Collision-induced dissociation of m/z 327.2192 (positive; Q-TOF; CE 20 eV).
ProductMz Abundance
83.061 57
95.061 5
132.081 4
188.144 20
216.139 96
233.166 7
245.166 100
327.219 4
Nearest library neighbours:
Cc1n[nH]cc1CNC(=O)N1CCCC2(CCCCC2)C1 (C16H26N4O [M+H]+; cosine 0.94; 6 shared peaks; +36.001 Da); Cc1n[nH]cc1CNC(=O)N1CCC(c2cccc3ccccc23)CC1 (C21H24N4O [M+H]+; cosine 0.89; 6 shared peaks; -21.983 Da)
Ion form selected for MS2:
[M+H]+
Formula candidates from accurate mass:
C17H31N2O2P (-1.2 ppm), C11H28ClFN8 (+3.0 ppm), C19H26N4O (+3.9 ppm), C15H32ClFN2O2 (-5.2 ppm), C14H26F4N4 (+7.9 ppm); 19 CHNOPSFCl formulas within 10 ppm
Formula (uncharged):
C19H26N4O
Top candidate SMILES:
Cc1n[nH]cc1CNC(=O)N1CCC(C)(C)C(c2ccccc2)C1
